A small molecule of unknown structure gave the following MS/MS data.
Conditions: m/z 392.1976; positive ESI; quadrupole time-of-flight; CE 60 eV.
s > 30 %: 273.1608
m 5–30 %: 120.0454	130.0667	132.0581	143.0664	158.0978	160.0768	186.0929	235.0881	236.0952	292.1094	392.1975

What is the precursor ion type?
[M+H]+
Empirical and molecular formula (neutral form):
C23H25N3O3
What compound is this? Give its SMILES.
CCOC1CCN(C(=O)c2ccc(-n3c(C)nc4ccccc4c3=O)cc2)CC1
